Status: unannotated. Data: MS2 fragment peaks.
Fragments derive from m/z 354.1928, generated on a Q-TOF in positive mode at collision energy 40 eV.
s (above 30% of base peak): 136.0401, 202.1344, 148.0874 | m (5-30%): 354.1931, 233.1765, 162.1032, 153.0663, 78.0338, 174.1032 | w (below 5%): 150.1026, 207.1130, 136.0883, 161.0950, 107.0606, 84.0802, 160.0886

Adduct [M+H]+ -> M = 354.1928 - 1.0073 = 353.1855 Da
Taking C19H23N5O2 from the 34 candidates at 10 ppm (+1.0 ppm error, RDBE 11).
Peak-by-peak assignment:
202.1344 C12H16N3+, loss of C7H8N2O2
174.1032 C10H12N3+, loss of C9H12N2O2
162.1032 C9H12N3+, loss of C10H12N2O2
153.0663 C7H9N2O2+, loss of C12H15N3
148.0874 C8H10N3+, loss of C11H14N2O2
136.0401 C7H6NO2+, loss of C12H18N4
78.0338 C5H4N+, loss of C14H20N4O2
Fragmentation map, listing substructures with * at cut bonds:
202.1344 *CC1CCCN1c1ncnc2c1CCC2
174.1032 *CCCN(*)c1ncnc2c1CCC2
162.1032 *CCN(*)c1ncnc2c1CCC2
153.0663 *NC(=O)c1cnccc1OC
Here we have N-[(1-{5H,6H,7H-cyclopenta[d]pyrimidin-4-yl}pyrrolidin-2-yl)methyl]-4-methoxypyridine-3-carboxamide, C19H23N5O2, whose SMILES is COc1ccncc1C(=O)NCC1CCCN1c1ncnc2c1CCC2.
